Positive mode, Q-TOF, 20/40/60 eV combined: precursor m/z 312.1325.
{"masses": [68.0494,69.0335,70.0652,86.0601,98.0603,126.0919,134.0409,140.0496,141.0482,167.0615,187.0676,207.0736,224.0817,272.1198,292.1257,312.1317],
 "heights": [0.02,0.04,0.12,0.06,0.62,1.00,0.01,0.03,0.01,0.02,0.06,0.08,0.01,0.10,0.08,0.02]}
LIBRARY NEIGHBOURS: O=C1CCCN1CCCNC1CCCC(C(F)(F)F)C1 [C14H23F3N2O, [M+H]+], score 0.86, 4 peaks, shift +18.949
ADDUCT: [M+H]+
NEUTRAL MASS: 311.1245
CANDIDATE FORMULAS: C12H26ClN3S2 (-1.4 ppm), C10H22N3O6P (+1.9 ppm), C15H16F3N3O (+2.2 ppm), C12H23ClFN3OS (+5.7 ppm), C10H17N9OS (-7.9 ppm); 36 CHNOPSFCl formulas within 10 ppm
FORMULA: C15H16F3N3O
PRECURSOR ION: C15H17F3N3O+
FRAGMENTS: 292.1257 C15H16F2N3O+; 272.1198 C15H15FN3O+; 126.0919 C7H12NO+; 98.0603 C5H8NO+; 86.0601 C4H8NO+; 70.0652 C4H8N+; 69.0335 C4H5O+
SMILES: N#Cc1ccc(C(F)(F)F)c(NCCCN2CCCC2=O)c1
NAME: 3-{[3-(2-oxopyrrolidin-1-yl)propyl]amino}-4-(trifluoromethyl)benzonitrile
